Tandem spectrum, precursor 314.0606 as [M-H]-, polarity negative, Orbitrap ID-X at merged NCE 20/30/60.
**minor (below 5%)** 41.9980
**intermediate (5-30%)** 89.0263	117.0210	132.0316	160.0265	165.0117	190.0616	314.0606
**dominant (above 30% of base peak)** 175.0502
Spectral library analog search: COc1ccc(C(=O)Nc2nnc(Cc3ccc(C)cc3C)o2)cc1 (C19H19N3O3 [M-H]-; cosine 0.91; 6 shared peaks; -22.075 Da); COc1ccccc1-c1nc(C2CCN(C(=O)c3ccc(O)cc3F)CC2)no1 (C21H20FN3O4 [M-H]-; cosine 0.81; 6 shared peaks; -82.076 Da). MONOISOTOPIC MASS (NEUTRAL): 315.0678. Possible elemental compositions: C15H13N3O3S (+0.4 ppm), C7H14F5N3O3S (+0.9 ppm), C10H16F2NO6P (-1.4 ppm), C10H14ClN7OS (+3.1 ppm); 32 CHNOPSFCl formulas within 5 ppm. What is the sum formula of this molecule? C15H13N3O3S. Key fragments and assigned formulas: 190.0616 C9H8N3O2-, 165.0117 C7H5N2OS-, 117.0210 C7H3NO-. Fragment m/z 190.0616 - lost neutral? C6H4OS. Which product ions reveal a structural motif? 41.9980 = cyanate. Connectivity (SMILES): COc1ccccc1C(=O)Nc1nnc(Cc2cccs2)o1.
